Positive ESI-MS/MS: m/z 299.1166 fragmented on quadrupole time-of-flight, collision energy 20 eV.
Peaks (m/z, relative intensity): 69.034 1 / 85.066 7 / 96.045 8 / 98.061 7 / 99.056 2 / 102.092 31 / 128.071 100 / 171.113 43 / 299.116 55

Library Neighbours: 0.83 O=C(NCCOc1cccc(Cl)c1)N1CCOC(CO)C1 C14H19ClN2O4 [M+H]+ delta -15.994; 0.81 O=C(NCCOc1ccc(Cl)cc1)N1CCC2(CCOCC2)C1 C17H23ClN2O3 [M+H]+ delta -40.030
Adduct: [M+H]+
Candidate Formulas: C10H20FN2O5P (-0.2 ppm), C14H19ClN2O3 (+3.0 ppm), C11H23ClN2O3S (-8.3 ppm); 39 CHNOPSFCl formulas within 10 ppm
Formula: C14H19ClN2O3
Fragments: 171.113 C8H15N2O2+, 128.071 C6H10NO2+, 102.092 C5H12NO+, 98.061 C5H8NO+, 96.045 C5H6NO+, 85.066 C5H9O+
Smiles: COCC1CN(C(=O)NCCOc2cccc(Cl)c2)C1
